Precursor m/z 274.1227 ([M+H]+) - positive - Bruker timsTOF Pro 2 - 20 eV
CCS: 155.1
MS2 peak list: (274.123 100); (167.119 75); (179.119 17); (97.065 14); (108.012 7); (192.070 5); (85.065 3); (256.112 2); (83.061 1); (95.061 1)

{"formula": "C11H19N3O3S", "smiles": "Cn1nccc1C1OCCCC1CNS(C)(=O)=O"}
